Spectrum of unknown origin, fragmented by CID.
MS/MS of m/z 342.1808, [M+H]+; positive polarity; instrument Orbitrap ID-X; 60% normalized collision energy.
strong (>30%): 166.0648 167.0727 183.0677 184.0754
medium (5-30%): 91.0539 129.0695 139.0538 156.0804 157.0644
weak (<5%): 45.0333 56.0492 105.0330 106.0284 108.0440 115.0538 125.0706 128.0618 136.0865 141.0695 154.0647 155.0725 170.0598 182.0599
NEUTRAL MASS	341.1739
PRECURSOR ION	C19H24N3O3+
DIAGNOSTIC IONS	91.0539 = benzyl/tropylium
FORMULA	C19H23N3O3
RDBE	10
SMILES	C1CN(C(=O)COC)CCN1C(=O)c1c[nH]cc1Cc1ccccc1
